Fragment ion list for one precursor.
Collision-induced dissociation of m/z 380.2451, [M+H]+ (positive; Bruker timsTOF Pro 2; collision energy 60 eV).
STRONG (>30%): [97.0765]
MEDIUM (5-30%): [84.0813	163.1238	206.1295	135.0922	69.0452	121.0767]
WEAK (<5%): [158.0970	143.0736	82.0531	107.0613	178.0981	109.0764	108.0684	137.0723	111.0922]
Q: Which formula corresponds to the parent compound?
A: C22H29N5O
Q: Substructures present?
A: urea; benzene ring; indole; piperidine; imidazole
Q: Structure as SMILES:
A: CCn1ccnc1C1CCCCN1C(=O)NCCc1c[nH]c2cc(C)ccc12
